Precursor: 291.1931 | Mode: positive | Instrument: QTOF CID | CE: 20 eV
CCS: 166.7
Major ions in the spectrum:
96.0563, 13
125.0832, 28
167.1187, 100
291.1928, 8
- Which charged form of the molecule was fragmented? [M+H]+
- Determine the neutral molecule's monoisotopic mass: 290.1855
- Possible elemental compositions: C14H22N6O (+1.1 ppm), C11H23FN6O2 (-2.9 ppm), C16H28F2S (-7.4 ppm); 12 CHNOPSFCl formulas within 10 ppm
- What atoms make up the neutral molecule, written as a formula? C14H22N6O
- Interpreted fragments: 167.1187 C9H15N2O+; 125.0832 C5H9N4+; 96.0563 C4H6N3+
- Name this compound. {[(2R,3S)-2-(1-methyl-1H-pyrazol-5-yl)oxan-3-yl]methyl}[(2-methyl-2H-1,2,3-triazol-4-yl)methyl]amine
- Enter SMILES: Cn1ncc(CNCC2CCCOC2c2ccnn2C)n1
